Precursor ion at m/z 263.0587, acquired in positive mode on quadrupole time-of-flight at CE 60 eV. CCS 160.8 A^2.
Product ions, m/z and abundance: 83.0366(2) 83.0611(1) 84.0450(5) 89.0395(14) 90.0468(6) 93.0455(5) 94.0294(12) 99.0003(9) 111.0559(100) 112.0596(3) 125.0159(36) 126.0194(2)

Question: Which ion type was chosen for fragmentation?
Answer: [M+H]+
Question: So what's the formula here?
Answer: C13H11ClN2O2
Question: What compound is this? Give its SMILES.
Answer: O=C(Cc1cccc(Cl)c1)Nc1c[nH]ccc1=O
